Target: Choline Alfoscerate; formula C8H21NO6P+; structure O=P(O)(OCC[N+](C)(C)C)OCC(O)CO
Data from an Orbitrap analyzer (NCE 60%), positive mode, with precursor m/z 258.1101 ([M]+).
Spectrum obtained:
86.096 1.00 C5H12N+, 125.000 0.87 C2H6O4P+, 104.107 0.86 C5H14NO+, 60.081 0.58 C3H10N+, 98.984 0.40 H4O4P+, 45.033 0.30 C2H5O+, 71.073 0.29 C4H9N+, 184.074 0.11 C5H15NO4P+, 58.065 0.06 C3H8N+, 44.049 0.04 C2H6N+, 56.049 0.03 C3H6N+
